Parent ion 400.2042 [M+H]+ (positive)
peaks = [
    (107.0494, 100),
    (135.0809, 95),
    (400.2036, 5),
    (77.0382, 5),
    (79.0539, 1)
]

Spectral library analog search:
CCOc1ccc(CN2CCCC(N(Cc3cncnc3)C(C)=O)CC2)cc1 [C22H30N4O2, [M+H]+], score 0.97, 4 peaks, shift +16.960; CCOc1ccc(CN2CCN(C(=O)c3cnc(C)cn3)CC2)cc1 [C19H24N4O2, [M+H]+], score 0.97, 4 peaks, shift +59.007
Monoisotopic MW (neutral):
399.1958
Candidate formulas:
C14H33N5O4S2 (-1.2 ppm), C21H31ClFNO3 (-1.8 ppm), C22H26FN3O3 (+2.8 ppm), C18H35Cl2NO4 (+6.5 ppm); 79 CHNOPSFCl formulas within 10 ppm
Give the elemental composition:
C22H26FN3O3
Contained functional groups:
amide; tertiary amine; benzene ring; piperazine; aryl fluoride
Assigned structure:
Fc1ccccc1C(=O)NCC(=O)N1CCN(Cc2ccc(OCC)cc2)CC1
Which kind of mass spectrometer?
Bruker timsTOF Pro 2
Which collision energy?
20/40/60 eV combined
CCS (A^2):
194.3
